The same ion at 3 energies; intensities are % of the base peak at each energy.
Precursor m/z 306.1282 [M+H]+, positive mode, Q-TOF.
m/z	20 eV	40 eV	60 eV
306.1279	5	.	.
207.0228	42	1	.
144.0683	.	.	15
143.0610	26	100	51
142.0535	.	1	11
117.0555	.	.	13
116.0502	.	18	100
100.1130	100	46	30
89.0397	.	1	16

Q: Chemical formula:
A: C15H19N3O2S
Q: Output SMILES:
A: CC1CCN(S(=O)(=O)Nc2cccc3cccnc23)CC1
